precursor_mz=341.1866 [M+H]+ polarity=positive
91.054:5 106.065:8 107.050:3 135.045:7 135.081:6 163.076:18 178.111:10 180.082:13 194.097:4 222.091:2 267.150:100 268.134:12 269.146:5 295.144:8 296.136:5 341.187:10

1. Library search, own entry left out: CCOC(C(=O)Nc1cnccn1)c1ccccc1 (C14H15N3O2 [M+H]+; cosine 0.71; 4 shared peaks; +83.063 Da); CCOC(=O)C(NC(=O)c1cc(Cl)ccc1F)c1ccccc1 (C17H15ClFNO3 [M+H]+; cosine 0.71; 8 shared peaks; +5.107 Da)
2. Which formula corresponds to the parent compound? C20H24N2O3
3. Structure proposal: CCOC(=O)C(Nc1ccc(CC(=O)N(C)C)cc1)c1ccccc1
4. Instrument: Bruker timsTOF Pro 2
5. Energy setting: 20 eV
6. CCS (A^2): 192.3
